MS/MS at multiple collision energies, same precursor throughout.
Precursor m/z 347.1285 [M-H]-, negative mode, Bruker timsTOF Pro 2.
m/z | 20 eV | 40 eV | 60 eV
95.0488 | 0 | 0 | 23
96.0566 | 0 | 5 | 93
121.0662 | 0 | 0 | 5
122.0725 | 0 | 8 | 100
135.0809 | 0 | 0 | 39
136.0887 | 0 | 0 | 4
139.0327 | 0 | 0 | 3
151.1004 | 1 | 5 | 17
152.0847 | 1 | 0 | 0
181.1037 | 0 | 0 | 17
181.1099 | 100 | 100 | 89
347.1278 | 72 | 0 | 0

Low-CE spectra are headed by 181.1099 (C8H13N4O-); high-CE spectra are headed by 122.0725 (C6H8N3-).
1. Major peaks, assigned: 181.1099 C8H13N4O-; 135.0809 C9H11O-; 122.0725 C6H8N3-; 96.0566 C4H6N3-; 95.0488 C6H7O-
2. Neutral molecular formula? C17H21ClN4O2
3. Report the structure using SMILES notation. Cc1ccc(CC(=O)NCC2CCOC2c2nnc(C)[nH]2)c(Cl)c1
